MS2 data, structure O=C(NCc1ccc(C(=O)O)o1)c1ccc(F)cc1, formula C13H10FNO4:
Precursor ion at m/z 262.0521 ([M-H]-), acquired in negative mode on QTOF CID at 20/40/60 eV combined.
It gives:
mz,intensity,formula
120.025,479,C7H3FN-
138.037,627,C7H5FNO-
162.038,758,
203.035,105,
203.039,673,
218.063,999,C12H9FNO2-
CCS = 164.3
